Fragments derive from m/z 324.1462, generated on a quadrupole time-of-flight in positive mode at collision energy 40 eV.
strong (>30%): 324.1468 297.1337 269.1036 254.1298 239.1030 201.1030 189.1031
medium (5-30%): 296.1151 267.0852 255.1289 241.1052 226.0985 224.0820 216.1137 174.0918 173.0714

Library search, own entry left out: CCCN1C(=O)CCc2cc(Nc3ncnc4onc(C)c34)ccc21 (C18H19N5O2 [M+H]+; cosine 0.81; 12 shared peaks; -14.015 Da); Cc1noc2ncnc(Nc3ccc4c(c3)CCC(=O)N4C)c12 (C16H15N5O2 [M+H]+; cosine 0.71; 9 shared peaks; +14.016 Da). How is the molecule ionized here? [M+H]+. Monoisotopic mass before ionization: 323.1382. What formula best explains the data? C17H17N5O2. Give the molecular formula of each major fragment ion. 296.1151 C15H14N5O2+; 224.0820 C13H10N3O+; 189.1031 C11H13N2O+; 174.0918 C11H12NO+; 173.0714 C10H9N2O+. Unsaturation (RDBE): 12. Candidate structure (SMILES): CCN1C(=O)CCc2cc(Nc3ncnc4onc(C)c34)ccc21. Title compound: 1-ethyl-6-({3-methyl-[1,2]oxazolo[5,4-d]pyrimidin-4-yl}amino)-1,2,3,4-tetrahydroquinolin-2-one.
